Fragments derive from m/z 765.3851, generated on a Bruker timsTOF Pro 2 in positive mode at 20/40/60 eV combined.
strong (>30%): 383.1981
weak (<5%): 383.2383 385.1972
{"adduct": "[2M+H]+", "formula": "C22H26N2O4", "fragments": "383.1981 C22H27N2O4+"}
